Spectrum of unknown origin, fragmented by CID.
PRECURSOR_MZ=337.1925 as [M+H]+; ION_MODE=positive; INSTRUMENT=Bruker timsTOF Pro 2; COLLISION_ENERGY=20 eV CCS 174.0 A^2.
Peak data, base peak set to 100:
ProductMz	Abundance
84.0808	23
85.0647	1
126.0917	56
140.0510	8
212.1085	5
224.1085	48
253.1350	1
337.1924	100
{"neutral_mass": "336.1849", "precursor_ion": "C18H26FN2O3+", "fragments": "224.1085 C12H15FNO2+, 126.0917 C7H12NO+, 84.0808 C5H10N+", "diagnostic_ions": "84.0808 = tetrahydropyridinium (piperidine type)", "formula": "C18H25FN2O3", "rdbe": "7", "groups": "amide, aniline nitrogen, benzene ring, piperidine, aryl fluoride", "smiles": "CC(=O)N1CCC(Nc2cc(F)ccc2OCC2CCCO2)CC1"}
